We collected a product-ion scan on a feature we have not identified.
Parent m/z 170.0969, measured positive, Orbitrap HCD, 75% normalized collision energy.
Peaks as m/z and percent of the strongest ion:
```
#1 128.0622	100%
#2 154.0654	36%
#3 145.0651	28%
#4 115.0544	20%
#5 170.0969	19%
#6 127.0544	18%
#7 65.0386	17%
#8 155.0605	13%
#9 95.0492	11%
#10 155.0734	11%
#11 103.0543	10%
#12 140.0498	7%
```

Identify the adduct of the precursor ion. [M]+. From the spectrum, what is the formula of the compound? C12H12N+. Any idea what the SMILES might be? c1ccccc1-c1cc[n+](C)cc1. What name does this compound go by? Cyperquat.
